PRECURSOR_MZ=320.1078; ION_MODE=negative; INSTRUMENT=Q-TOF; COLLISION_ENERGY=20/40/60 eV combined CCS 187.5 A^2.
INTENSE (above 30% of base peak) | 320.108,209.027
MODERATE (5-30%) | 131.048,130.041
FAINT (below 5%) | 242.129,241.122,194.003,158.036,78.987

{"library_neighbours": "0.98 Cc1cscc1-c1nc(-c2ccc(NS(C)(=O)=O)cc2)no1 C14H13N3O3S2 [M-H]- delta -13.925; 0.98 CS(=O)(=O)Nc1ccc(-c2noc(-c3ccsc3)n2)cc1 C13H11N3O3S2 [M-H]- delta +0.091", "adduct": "[M-H]-", "neutral_mass": "321.1147", "formula": "C15H19N3O3S", "precursor_ion": "C15H18N3O3S-", "fragments": "130.041 C7H4N3-, 78.987 CH3O2S-", "smiles": "CS(=O)(=O)Nc1ccc(-c2noc(CC3CCCC3)n2)cc1"}
